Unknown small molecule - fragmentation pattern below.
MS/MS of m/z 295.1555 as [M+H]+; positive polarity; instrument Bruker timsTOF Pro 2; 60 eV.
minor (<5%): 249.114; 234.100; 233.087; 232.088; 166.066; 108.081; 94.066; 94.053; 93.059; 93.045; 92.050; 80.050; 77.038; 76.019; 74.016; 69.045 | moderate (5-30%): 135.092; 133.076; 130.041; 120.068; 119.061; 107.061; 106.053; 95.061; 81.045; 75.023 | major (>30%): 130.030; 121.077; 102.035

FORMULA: C17H18N4O
SMILES: CN(CC1CCn2ccnc2C1)C(=O)c1ccc(C#N)cc1
